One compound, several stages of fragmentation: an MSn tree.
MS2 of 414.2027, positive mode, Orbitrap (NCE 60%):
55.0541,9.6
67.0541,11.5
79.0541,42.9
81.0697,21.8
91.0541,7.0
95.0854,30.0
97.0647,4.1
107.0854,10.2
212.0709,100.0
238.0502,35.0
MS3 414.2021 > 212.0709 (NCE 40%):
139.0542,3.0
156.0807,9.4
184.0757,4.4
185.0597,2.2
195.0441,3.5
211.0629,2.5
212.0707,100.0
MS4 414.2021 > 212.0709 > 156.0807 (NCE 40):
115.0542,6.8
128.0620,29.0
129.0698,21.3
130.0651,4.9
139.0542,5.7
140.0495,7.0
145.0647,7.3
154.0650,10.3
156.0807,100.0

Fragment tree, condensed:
C22H28N3O5+ -(C9H18N2O3)-> C13H10NO2+ -(C2O2)-> C11H10N+
Ionized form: [M+H]+. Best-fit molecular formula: C22H27N3O5. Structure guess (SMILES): NC(=O)c1ccccc1Oc1ccc(NC(=O)NC(CCO)C2CCOCC2)cc1.
